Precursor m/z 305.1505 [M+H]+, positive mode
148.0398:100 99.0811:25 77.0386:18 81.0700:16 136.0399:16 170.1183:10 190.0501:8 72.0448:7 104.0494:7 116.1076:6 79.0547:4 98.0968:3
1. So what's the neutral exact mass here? 304.1423
2. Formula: C16H20N2O4
3. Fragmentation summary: 148.0398 C8H6NO2+, 99.0811 C6H11O+, 77.0386 C6H5+
4. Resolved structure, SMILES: C(C)(NC(=O)CCn1c(=O)oc2ccccc21)C1CCCO1
5. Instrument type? Bruker timsTOF Pro 2
6. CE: 40 eV
7. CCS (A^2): 168.1
